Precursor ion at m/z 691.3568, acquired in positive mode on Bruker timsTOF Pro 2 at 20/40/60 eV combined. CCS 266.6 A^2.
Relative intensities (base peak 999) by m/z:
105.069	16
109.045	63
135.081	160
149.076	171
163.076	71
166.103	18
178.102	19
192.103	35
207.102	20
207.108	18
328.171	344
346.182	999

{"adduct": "[2M+H]+", "formula": "C20H24FNO3", "diagnostic_ions": "109.045 = fluorobenzyl", "smiles": "c1c(C)cc(OCC(=O)NCC(CO)Cc2ccc(F)cc2)cc1C", "name": "2-(3,5-dimethylphenoxy)-N-{2-[(4-fluorophenyl)methyl]-3-hydroxypropyl}acetamide"}
